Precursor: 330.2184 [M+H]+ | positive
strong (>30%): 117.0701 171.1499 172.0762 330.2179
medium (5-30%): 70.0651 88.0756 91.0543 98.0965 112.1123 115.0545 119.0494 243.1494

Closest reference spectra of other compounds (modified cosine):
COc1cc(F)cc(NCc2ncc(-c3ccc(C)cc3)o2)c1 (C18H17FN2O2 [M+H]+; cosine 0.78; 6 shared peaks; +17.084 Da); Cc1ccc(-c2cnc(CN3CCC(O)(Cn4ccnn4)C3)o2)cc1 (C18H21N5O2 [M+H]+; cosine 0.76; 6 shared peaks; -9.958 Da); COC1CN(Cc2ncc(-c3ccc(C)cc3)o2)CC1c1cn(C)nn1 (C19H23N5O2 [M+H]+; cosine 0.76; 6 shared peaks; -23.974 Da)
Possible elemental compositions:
C19H27N3O2 (+2.4 ppm), C9H25F2N9O2 (+3.6 ppm), C16H28F5N (-9.3 ppm), C17H26F3N3 (+9.8 ppm); 20 CHNOPSFCl formulas within 10 ppm
So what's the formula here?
C19H27N3O2
Assign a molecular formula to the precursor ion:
C19H28N3O2+
What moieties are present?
alcohol; tertiary amine; benzene ring; piperazine
Structure, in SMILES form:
CC1(C)CN(Cc2ncc(-c3ccccc3C)o2)CCN1CCO
Instrument:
Bruker timsTOF Pro 2
Which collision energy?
stepped 20/40/60 eV
CCS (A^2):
187.3
